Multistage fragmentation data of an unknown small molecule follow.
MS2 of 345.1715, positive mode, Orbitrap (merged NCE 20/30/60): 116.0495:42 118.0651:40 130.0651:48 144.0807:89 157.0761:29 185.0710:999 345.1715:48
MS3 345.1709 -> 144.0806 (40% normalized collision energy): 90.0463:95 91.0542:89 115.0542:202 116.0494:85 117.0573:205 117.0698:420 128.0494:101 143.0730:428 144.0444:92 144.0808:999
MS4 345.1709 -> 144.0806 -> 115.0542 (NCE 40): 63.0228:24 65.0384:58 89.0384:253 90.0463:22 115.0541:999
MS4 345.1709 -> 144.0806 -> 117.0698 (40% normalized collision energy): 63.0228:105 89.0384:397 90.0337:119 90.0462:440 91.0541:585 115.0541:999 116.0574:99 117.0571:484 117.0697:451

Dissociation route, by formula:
C21H21N4O+ -(C11H11N3O)-> C10H10N+ -(CH3N)-> C9H7+
C21H21N4O+ -(C11H11N3O)-> C10H10N+ -(CHN)-> C9H9+
{"adduct": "[M+H]+", "formula": "C21H20N4O", "smiles": "Cc1cnn(-c2ccccc2)c1C(=O)NCCc1c[nH]c2ccccc12"}
